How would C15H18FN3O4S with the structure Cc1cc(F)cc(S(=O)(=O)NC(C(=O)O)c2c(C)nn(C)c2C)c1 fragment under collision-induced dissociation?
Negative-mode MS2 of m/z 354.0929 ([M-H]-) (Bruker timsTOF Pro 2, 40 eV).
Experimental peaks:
mz,intensity
89.0387,4
109.0452,100
124.0567,6
125.0402,7
173.0075,67
188.0185,21
CCS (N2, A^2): 251.4
